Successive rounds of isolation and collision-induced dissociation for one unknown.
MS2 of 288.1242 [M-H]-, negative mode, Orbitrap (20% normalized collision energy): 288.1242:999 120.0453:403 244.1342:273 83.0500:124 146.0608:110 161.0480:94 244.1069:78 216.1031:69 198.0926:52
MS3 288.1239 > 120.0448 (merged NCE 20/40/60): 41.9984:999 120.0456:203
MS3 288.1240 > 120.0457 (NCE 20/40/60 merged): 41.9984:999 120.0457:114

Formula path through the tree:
C16H18NO4- -(C9H12O3)-> C7H6NO-
C16H18NO4- -(C9H12O3)-> C7H6NO-
- Which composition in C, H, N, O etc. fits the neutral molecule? C16H19NO4
- Output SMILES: CCOC1CC2(C1)CC2NC(=O)c1cccc(C(=O)O)c1
